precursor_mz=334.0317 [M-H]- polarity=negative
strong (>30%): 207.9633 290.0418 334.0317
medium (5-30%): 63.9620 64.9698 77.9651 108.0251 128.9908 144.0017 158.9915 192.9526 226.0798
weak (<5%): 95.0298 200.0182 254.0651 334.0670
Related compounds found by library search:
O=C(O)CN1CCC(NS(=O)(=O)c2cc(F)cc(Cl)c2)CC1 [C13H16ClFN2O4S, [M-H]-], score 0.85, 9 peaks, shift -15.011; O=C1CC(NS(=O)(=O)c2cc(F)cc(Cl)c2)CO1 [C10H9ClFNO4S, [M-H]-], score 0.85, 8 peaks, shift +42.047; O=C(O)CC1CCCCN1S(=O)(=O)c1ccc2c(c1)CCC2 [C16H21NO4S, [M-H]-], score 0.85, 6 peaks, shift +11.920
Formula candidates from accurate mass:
C13H15ClFNO4S (-1.4 ppm), C22H6FNO2 (+2.1 ppm), C13H13Cl2F2N3O (-4.2 ppm), C12H12F3N3OS2 (+4.7 ppm); 48 CHNOPSFCl formulas within 5 ppm
Provide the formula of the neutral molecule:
C13H15ClFNO4S
Formula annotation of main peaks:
290.0418 C12H14ClFNO2S-, 128.9908 C6H3ClF-, 77.9651 NO2S-, 64.9698 HO2S-, 63.9620 O2S-
Observed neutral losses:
CO2 (carbon dioxide) to 290.0418
Structure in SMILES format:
O=C(O)CCC1CCCN1S(=O)(=O)c1cc(F)ccc1Cl
MS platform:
Orbitrap ID-X
Collision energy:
NCE 20/30/60 merged
